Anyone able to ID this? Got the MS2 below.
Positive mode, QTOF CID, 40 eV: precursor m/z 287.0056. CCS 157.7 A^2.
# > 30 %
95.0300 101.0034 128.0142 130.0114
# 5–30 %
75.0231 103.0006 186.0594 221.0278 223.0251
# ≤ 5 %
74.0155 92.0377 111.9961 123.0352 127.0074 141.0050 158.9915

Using [M+H]+, the arithmetic 287.0056 - 1.0073 gives 285.9983 Da for M.
Mass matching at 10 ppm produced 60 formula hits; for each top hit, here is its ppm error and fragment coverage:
C6H5F3N4O4S -0.1 ppm, 97%
C11H8ClFN2O2S +1.5 ppm, 100%
C7H9F2N2O4PS -1.9 ppm, 100%
C8H9ClF2N2O3S -2.5 ppm, 100%
C9H4F2N4O3S +3.9 ppm, 97%
The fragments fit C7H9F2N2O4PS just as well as C11H8ClFN2O2S, but the true formula is C11H8ClFN2O2S (+1.5 ppm, RDBE 8).
Annotated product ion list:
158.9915 C6H4FO2S+, loss of C5H5ClN2
95.0300 C6H4F+, loss of C5H5ClN2O2S
75.0231 C6H3+, loss of C5H6ClFN2O2S
Which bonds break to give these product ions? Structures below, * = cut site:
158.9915 *S(=O)(=O)c1ccc(F)cc1
95.0300 *c1ccc(F)cc1
75.0231 *c1ccc(*)cc1
Identified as O=S(=O)(Nc1ccc(Cl)cn1)c1ccc(F)cc1 (molecular formula C11H8ClFN2O2S).
